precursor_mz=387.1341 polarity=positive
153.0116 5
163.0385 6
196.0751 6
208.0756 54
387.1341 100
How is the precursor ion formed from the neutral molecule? [M+H]+. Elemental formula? C23H18N2O4. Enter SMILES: N(Cc1ccc(-c2nc3ccccc3o2)cc1)C(=O)c1ccc2c(c1)OCCO2. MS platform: Orbitrap ID-X. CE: NCE 20.
